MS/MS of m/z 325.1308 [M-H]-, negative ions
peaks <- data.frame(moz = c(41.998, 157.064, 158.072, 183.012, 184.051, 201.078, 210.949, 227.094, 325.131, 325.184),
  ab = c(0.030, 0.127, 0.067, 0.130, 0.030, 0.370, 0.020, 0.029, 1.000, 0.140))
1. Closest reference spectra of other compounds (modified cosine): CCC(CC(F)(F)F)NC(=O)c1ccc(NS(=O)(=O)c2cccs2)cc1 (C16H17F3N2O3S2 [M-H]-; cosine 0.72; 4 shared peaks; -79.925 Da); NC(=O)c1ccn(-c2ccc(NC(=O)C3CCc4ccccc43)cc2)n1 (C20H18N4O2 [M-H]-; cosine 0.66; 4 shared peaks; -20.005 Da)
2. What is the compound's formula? C17H18N4O3
3. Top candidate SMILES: NC(=O)c1ccn(-c2ccc(NC(=O)C3CC4CCC3O4)cc2)n1
4. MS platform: Orbitrap ID-X
5. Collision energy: stepped or merged NCE 20/45/60
